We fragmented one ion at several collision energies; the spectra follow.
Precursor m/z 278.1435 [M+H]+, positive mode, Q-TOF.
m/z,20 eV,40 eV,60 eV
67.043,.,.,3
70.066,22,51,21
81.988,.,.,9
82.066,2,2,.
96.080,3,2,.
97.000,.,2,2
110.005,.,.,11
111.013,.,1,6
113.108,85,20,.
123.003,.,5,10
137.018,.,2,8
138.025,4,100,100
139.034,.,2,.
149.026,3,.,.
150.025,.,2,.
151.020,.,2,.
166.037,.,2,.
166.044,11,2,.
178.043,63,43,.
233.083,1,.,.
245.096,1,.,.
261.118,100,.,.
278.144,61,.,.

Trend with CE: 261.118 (C13H17N4S+) dominant early, 138.025 (C6H6N2S+) dominant late.
Formula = C13H19N5S
Smiles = Cn1cc(-c2csc(CN3CCC(N)CC3)n2)cn1
